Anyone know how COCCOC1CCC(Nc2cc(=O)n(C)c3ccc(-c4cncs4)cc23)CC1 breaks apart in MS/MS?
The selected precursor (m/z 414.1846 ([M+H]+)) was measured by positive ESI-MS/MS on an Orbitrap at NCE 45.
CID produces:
338.133 | 17
296.086 | 4
270.070 | 5
258.070 | 100
81.070 | 53
79.054 | 7
77.059 | 2
59.049 | 22
